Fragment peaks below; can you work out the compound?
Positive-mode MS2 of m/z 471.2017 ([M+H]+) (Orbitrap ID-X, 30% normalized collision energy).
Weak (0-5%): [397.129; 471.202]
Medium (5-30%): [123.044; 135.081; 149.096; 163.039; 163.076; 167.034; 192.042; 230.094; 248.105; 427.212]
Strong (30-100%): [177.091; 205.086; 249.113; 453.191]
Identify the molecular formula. C26H30O8
Annotation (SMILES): CCCCCc1cc2cc(O)cc(Oc3c(O)cc(O)c(C(=O)O)c3CCCCC)c2c(=O)o1
